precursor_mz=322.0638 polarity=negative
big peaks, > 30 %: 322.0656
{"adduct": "[M+Cl]-", "formula": "C11H17N3O4S", "rdbe": "5", "instrument": "Orbitrap ID-X", "collision_energy": "NCE 20"}
